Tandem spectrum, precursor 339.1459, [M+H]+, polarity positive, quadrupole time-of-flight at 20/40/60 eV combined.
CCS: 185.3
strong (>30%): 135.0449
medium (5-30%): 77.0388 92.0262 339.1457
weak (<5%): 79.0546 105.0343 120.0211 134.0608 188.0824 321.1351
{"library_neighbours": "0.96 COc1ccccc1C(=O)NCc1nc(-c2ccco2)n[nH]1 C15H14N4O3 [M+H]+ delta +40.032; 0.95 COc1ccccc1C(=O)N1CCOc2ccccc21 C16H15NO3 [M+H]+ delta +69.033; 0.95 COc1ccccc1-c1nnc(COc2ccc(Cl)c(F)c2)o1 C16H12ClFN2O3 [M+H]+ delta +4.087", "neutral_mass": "338.1379", "candidate_formulas": "C18H18N4O3 (+2.2 ppm), C13H18F4N4O2 (+6.0 ppm), C16H28Cl2O3 (-8.7 ppm); 53 CHNOPSFCl formulas within 10 ppm", "formula": "C18H18N4O3", "fragments": "188.0824 C10H10N3O+, 135.0449 C8H7O2+, 77.0388 C6H5+", "smiles": "COc1ccc(-c2nc(CNC(=O)c3ccccc3OC)n[nH]2)cc1"}
